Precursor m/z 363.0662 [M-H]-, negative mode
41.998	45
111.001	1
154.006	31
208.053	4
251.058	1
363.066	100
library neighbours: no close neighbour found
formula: C18H18Cl2N2O2
fragments: 208.053 C11H11ClNO-; 154.006 C7H5ClNO-; 41.998 CNO-
diagnostic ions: 41.998 = cyanate
groups: amide, benzene ring, aryl chloride
smiles: O=C(NCCCCNC(=O)c1cccc(Cl)c1)c1cccc(Cl)c1
instrument: Orbitrap ID-X, MSn scans merged into one pseudo-MS2
collision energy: NCE 20/40/45/60 merged
